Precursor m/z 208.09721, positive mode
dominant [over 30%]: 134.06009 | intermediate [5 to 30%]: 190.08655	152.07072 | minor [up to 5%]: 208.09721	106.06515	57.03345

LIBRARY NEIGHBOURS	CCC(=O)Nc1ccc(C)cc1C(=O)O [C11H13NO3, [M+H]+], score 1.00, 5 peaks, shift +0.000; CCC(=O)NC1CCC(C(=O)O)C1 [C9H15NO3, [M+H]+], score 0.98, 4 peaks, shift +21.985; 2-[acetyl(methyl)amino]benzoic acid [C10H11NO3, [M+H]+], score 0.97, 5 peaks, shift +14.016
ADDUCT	[M+H]+
FORMULA	C11H13NO3
FRAGMENTS	190.08655 C11H12NO2+, 152.07072 C8H10NO2+, 134.06009 C8H8NO+, 57.03345 C3H5O+
NEUTRAL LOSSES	H2O (water) to 190.08655
GROUPS	carboxylic acid, amide, benzene ring
SMILES	CCC(=O)Nc1c(C)cccc1C(=O)O
INSTRUMENT	Orbitrap ID-X
COLLISION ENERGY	20% (normalized)
